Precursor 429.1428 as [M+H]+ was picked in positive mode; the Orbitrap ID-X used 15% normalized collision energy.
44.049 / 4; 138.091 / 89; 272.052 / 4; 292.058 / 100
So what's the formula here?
C23H19F3N2O3
Which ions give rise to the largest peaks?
292.058 C15H9F3NO2+; 272.052 C15H8F2NO2+; 138.091 C8H12NO+; 44.049 C2H6N+
Elucidated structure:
C(F)(F)(F)c1ccccc1C(=O)Nc1ccccc1C(=O)NCCOc1ccccc1
